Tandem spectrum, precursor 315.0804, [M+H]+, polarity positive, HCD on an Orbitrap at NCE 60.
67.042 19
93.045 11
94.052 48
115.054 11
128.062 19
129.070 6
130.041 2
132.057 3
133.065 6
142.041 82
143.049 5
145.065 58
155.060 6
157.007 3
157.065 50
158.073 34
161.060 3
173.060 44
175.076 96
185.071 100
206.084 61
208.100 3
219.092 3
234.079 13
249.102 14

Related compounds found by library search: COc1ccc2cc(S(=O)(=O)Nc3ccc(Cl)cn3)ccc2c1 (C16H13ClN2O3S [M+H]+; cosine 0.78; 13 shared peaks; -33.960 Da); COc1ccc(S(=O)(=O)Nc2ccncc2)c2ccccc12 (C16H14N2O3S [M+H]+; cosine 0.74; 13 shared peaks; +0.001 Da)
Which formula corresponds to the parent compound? C16H14N2O3S
Product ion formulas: 158.073 C11H10O+, 157.065 C11H9O+, 145.065 C10H9O+, 142.041 C10H6O+, 94.052 C5H6N2+
Annotation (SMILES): COc1ccc2cc(S(=O)(=O)Nc3ccccn3)ccc2c1
